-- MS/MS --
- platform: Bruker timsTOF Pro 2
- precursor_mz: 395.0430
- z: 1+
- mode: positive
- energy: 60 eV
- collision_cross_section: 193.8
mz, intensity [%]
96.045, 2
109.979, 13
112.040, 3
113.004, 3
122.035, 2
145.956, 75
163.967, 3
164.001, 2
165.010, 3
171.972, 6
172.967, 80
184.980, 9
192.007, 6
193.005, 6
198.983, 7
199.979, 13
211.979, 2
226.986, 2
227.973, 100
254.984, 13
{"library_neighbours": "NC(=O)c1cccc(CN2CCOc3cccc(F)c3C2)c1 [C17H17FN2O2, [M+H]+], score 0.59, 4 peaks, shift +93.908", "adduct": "[M+H]+", "formula": "C15H12Cl2N6O3", "smiles": "O=C1NC(=O)C2CN(C(=O)Nc3cnn(-c4ncc(Cl)cc4Cl)c3)CC12"}
